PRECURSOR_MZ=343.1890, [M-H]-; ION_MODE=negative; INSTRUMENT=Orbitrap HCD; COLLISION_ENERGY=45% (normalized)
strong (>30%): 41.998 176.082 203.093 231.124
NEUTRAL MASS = 344.1961
CANDIDATE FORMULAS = C17H24N6O2 (+0.6 ppm), C17H32N2OS2 (+1.9 ppm), C11H30Cl2N8 (-2.2 ppm), C14H28ClF3N4 (+2.4 ppm); 17 CHNOPSFCl formulas within 5 ppm
FORMULA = C17H24N6O2
FRAGMENTS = 231.124 C12H15N4O-, 41.998 CNO-
SMILES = CC(C)c1noc(CN2CCN(c3nc(C4CC4)cc(=O)[nH]3)CC2)n1
